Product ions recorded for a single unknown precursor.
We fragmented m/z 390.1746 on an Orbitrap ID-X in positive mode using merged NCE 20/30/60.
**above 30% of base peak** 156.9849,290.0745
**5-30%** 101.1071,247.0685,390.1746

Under [M+H]+, neutral M equals 390.1746 - 1.0073 = 389.1673 Da.
Mass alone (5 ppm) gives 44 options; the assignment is C21H25ClFN3O, error +0.8 ppm, RDBE 10.
Given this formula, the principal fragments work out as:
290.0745 C16H14ClFNO+, loss of C5H12N2
156.9849 C7H3ClFO+, loss of C14H23N3
101.1071 C5H13N2+, loss of C16H13ClFNO
Conclusion: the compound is Cc1ccc(C(CNC(=O)c2c(F)cccc2Cl)N2CCN(C)CC2)cc1, formula C21H25ClFN3O.
